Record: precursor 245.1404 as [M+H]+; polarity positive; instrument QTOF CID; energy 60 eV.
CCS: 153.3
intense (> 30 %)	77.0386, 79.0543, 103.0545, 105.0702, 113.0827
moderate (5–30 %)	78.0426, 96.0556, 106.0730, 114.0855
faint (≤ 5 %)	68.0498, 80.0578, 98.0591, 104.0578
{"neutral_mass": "244.1324", "precursor_ion": "C13H17N4O+", "fragments": "113.0827 C4H9N4+; 105.0702 C8H9+; 103.0545 C8H7+; 79.0543 C6H7+; 77.0386 C6H5+", "diagnostic_ions": "77.0386 = phenyl", "formula": "C13H16N4O", "rdbe": "8", "groups": "amide, benzene ring", "smiles": "Cc1ccccc1CC(=O)Nc1nnc(C)n1C"}
